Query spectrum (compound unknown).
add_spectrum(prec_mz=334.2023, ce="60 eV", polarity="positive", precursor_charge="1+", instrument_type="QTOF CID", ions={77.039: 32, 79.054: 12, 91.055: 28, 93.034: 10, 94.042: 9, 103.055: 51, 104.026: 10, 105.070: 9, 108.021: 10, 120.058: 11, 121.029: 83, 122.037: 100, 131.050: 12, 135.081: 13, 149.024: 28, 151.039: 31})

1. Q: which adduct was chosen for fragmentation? [M+H]+
2. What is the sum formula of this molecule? C19H27NO4
3. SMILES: C=CCOc1ccc(C(=O)N2CCCC(COC)CC2)cc1OC
4. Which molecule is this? 1-[3-methoxy-4-(prop-2-en-1-yloxy)benzoyl]-4-(methoxymethyl)azepane
